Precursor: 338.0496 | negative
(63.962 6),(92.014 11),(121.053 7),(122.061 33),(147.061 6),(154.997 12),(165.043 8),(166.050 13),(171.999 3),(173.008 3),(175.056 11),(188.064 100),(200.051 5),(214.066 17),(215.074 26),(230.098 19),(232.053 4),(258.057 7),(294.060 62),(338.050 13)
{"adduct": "[M-H]-", "formula": "C15H14FNO5S", "rdbe": "9", "smiles": "c1cc(C)c(S(=O)(=O)Nc2ccc(C(=O)O)c(OC)c2)cc1F", "instrument": "Orbitrap ID-X", "collision_energy": "45% (normalized)"}
